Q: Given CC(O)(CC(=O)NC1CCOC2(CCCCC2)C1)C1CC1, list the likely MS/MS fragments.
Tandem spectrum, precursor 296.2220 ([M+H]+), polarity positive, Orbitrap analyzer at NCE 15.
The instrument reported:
data = {83.085: 6, 126.091: 15, 135.117: 3, 153.127: 9, 182.118: 8, 196.133: 6, 278.212: 100}
